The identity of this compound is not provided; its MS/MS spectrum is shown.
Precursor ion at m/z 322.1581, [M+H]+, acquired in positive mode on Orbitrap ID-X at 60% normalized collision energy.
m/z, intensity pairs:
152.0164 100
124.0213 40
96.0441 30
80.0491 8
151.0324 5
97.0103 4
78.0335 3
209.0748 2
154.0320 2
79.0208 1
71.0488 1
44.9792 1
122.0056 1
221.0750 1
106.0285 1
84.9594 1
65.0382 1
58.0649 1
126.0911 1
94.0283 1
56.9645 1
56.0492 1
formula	C16H23N3O2S
groups	amide; tertiary amine; thioether; pyridine
smiles	CSc1ncccc1C(=O)N1CCCN(C2CCOC2)CC1
